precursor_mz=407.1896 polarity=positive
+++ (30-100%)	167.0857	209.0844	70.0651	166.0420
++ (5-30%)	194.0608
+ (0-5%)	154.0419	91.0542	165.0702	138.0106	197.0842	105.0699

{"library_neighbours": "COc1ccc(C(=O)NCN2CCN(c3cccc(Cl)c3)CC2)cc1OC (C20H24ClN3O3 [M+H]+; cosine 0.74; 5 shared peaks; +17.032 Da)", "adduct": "[M+H]+", "formula": "C25H27ClN2O", "smiles": "OC(CN1CCN(c2cccc(Cl)c2)CC1)C(c1ccccc1)c1ccccc1", "instrument": "Orbitrap ID-X", "collision_energy": "NCE 45"}
